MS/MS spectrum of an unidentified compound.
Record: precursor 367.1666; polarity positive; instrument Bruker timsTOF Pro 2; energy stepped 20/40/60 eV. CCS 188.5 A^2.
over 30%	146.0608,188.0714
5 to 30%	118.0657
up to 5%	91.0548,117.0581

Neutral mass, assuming [M+H]+: 367.1666 - 1.0073 = 366.1593 Da.
Tolerance 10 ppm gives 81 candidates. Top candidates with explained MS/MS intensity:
C18H23FN2O5 +0.6 ppm, 100%
C14H22N8O2S +1.9 ppm, 100%
C21H22N2O4 +3.7 ppm, 100%
C11H21ClF2N10 -3.8 ppm, 100%
C11H20F2N8O4 +4.8 ppm, 59%
Rather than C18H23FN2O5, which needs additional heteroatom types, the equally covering C21H22N2O4 is selected (+3.7 ppm, RDBE 12).
Going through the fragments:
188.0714 C11H10NO2+, loss of C10H13NO2
146.0608 C9H8NO+, loss of C12H15NO3
118.0657 C8H8N+, loss of C13H15NO4
Verdict: COC(=O)C(Cc1ccccc1)NC(=O)c1ccc2c(c1)CCN2C(C)=O (formula C21H22N2O4).
